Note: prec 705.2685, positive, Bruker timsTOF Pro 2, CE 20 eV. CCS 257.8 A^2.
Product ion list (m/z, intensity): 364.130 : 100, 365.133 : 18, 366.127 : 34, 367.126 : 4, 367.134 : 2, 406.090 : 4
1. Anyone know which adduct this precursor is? [2M+Na]+
2. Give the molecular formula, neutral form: C17H24ClNO4
